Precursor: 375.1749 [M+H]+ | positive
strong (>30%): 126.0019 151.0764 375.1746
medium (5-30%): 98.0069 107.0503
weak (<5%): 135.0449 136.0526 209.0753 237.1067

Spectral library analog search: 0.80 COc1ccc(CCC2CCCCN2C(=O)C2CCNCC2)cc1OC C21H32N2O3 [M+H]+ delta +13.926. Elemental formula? C20H26N2O3S. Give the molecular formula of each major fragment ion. 151.0764 C9H11O2+; 126.0019 C5H4NOS+; 98.0069 C4H4NS+. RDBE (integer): 9. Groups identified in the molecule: amide; methoxy; benzene ring; piperidine; thiazole. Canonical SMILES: COc1ccc(CCC2CCCCN2C(=O)c2cnc(C)s2)cc1OC. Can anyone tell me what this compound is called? 2-[2-(3,4-dimethoxyphenyl)ethyl]-1-(2-methyl-1,3-thiazole-5-carbonyl)piperidine. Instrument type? Bruker timsTOF Pro 2. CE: stepped 20/40/60 eV. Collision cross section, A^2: 181.5.
